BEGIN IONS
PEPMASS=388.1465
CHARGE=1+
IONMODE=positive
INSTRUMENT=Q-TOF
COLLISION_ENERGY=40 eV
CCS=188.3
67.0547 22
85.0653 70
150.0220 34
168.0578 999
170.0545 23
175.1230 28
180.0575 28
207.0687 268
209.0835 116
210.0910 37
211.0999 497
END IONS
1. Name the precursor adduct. [M+H]+
2. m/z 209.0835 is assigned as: C11H14ClN2+
3. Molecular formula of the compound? C17H26ClN3O3S
4. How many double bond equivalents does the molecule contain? 6
5. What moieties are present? aniline nitrogen; sulfonamide; benzene ring; piperazine; aryl chloride
6. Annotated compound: 4-(2-chloro-6-methylphenyl)-N-methyl-N-(oxan-4-yl)piperazine-1-sulfonamide
7. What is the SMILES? Cc1cccc(Cl)c1N1CCN(S(=O)(=O)N(C)C2CCOCC2)CC1
